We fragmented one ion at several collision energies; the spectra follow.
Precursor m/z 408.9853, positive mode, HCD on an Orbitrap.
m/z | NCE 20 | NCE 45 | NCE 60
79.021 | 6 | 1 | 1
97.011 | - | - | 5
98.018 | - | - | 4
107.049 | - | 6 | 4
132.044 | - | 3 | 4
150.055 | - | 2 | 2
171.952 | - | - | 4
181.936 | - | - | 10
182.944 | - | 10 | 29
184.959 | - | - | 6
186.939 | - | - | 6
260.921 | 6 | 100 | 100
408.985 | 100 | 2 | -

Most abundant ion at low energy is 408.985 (C16H14BrN2O4S+); at high energy it is 260.921 (C8H6BrO3S+).
Adduct	[M+H]+
Fragments	260.921 C8H6BrO3S+, 182.944 C7H4BrO+
Formula	C16H13BrN2O4S
Smiles	CS(=O)(=O)c1ccc(Br)c(C(=O)Nc2ccc3c(c2)C(=O)NC3)c1
